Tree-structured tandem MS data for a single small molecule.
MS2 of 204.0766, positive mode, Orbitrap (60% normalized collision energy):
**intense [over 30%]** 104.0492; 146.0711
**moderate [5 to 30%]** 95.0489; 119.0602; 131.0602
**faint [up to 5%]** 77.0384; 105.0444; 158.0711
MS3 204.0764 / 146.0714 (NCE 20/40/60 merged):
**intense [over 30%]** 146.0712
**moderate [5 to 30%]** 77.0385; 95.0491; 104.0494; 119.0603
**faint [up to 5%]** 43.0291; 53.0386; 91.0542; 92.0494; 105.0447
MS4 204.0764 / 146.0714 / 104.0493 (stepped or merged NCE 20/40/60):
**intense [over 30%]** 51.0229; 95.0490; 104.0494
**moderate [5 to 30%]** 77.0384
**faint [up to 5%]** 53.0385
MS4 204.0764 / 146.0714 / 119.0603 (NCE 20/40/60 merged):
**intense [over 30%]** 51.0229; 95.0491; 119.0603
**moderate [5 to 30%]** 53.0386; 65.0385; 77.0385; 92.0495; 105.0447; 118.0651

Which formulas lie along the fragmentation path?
C10H10N3O2+, minus C2H2O2 gives C8H8N3+, minus CH2N2 gives C7H6N+
C10H10N3O2+, minus C2H2O2 gives C8H8N3+, minus CHN gives C7H7N2+
ADDUCT: [M+H]+
FORMULA: C10H9N3O2
SMILES: O=C(O)Cn1cnc(-c2ccccc2)n1
